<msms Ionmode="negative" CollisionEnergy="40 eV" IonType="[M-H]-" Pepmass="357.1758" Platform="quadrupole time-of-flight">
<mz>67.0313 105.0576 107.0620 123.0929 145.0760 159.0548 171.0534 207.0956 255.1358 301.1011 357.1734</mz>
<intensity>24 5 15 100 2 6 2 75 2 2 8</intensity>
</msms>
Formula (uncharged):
C19H26N4OS
Write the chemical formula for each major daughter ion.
207.0956 C11H15N2S-, 159.0548 C9H7N2O-, 123.0929 C7H11N2-, 107.0620 C6H7N2-, 67.0313 C3H3N2-
Record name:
1-tert-butyl-N-{3-[(thiomorpholin-4-yl)methyl]phenyl}-1H-pyrazole-4-carboxamide
Resolved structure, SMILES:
CC(C)(C)n1cc(C(=O)Nc2cccc(CN3CCSCC3)c2)cn1
